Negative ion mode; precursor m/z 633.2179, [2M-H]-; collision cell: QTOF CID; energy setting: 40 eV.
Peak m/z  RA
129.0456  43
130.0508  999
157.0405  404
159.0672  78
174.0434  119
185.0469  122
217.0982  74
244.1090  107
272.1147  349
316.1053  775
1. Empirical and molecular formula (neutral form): C14H15N5O4
2. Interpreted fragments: 316.1053 C14H14N5O4-, 272.1147 C13H14N5O2-, 185.0469 C9H5N4O-, 159.0672 C8H7N4-, 130.0508 C5H8NO3-
3. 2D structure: O=C(O)C1COCCN1C(=O)Cc1ccc(-n2cnnn2)cc1
